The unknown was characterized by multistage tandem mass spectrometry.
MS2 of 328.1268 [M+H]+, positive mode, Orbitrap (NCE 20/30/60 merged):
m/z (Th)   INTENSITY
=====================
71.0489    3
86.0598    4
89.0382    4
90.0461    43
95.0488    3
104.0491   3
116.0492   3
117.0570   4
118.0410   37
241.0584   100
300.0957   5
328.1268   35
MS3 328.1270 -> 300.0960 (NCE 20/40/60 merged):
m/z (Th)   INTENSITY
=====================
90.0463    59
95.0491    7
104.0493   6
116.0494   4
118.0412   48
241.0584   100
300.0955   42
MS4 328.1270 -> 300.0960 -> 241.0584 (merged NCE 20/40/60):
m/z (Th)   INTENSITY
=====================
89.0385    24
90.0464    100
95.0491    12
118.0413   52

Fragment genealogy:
C15H17F3N3O2+ -(C2H4)-> C13H13F3N3O2+ -(C2H5NO)-> C11H8F3N2O+
Question: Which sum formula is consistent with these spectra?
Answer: C15H16F3N3O2
Question: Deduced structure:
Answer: FC(F)(F)Cc1noc(-c2cccc(CNC3CCOC3)c2)n1
